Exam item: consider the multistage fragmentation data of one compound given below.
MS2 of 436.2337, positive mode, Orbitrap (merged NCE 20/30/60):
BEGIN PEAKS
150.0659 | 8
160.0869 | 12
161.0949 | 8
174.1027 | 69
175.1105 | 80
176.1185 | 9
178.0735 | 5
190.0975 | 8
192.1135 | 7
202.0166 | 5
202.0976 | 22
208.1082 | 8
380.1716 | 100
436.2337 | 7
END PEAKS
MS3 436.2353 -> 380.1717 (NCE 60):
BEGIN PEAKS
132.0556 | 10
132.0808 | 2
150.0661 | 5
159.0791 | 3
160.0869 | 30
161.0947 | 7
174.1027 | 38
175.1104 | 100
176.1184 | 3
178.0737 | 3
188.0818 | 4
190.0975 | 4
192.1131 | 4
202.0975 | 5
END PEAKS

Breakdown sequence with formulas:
C24H30N5O3+ -(C4H8)-> C20H22N5O3+
ADDUCT	[M+H]+
FORMULA	C24H29N5O3
SMILES	Cc1nn(C(C)(C)C)c2nc(C(C)C)cc(C(=O)Nc3ccc4c(c3)OCC(=O)N4C)c12
